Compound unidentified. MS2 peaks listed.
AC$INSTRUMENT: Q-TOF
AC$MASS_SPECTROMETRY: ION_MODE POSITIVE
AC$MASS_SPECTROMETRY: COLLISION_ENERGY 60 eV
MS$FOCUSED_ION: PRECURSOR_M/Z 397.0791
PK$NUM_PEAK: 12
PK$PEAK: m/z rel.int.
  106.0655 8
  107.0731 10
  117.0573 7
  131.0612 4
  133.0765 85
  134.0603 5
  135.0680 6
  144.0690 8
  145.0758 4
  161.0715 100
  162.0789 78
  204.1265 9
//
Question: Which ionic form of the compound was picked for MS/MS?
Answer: [M+H]+
Question: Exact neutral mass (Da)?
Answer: 396.0711
Question: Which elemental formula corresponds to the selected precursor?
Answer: C18H19ClFN2O3S+
Question: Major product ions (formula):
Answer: 162.0789 C9H10N2O+, 133.0765 C8H9N2+, 117.0573 C8H7N+, 107.0731 C7H9N+, 106.0655 C7H8N+
Question: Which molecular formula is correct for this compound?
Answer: C18H18ClFN2O3S
Question: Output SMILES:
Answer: CCCN1C(=O)CCc2cc(NS(=O)(=O)c3cc(F)ccc3Cl)ccc21
